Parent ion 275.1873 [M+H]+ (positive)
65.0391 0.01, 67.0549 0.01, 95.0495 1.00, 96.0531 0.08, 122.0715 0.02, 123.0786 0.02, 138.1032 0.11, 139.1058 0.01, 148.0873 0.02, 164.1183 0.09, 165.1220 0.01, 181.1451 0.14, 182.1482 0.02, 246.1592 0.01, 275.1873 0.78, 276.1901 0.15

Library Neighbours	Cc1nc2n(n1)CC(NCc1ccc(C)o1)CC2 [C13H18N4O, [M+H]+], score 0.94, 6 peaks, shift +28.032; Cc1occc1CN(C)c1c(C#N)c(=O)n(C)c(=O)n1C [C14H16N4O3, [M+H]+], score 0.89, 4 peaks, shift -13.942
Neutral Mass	274.1794
Candidate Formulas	C15H22N4O (+2.4 ppm), C13H27N2O2P (-3.6 ppm), C12H26N4OS (-9.9 ppm); 9 CHNOPSFCl formulas within 10 ppm
Formula	C15H22N4O
Fragments	181.1451 C9H17N4+, 164.1183 C9H14N3+, 138.1032 C7H12N3+, 95.0495 C6H7O+
Groups	secondary amine; furan
Smiles	Cc1ccc(CNC2CCc3nc(C(C)C)nn3C2)o1
Name	N-[(5-methylfuran-2-yl)methyl]-2-(propan-2-yl)-5H,6H,7H,8H-[1,2,4]triazolo[1,5-a]pyridin-6-amine
Instrument	Bruker timsTOF Pro 2
Collision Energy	20/40/60 eV combined
Ccs	169.6
